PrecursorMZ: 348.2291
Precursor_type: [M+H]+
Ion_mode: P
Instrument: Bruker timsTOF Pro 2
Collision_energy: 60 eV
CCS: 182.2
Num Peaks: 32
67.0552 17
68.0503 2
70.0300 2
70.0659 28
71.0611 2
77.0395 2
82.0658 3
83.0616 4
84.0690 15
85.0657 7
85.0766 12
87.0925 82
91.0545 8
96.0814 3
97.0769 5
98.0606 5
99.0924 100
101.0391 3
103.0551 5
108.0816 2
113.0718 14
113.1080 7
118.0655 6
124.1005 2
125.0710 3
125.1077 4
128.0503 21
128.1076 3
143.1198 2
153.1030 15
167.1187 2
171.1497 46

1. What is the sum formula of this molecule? C19H29N3O3
2. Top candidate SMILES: COC(CNC(=O)N1CCN(C2CCOCC2)CC1)c1ccccc1
